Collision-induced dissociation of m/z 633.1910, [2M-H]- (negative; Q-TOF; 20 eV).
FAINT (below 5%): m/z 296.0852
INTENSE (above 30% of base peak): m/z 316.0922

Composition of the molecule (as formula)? C13H14F3N3O3. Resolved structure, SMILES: O=C(c1[nH]ncc1C(F)(F)F)N1CCC2(C(=O)O)CCCC12.
